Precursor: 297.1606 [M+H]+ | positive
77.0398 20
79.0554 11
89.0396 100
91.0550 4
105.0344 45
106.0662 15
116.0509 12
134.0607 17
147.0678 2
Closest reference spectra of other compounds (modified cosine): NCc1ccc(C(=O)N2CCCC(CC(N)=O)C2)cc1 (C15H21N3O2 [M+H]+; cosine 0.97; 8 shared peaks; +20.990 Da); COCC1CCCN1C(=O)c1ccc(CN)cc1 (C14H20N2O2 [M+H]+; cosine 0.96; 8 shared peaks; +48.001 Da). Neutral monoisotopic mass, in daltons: 296.1525. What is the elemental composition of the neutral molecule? C18H20N2O2. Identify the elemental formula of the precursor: C18H21N2O2+. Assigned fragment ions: 105.0344 C7H5O+, 89.0396 C7H5+, 77.0398 C6H5+. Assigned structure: c12ccc(C)cc1OC(C)CN2C(=O)c1ccc(CN)cc1. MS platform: Bruker timsTOF Pro 2. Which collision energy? 60 eV. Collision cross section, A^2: 171.7.
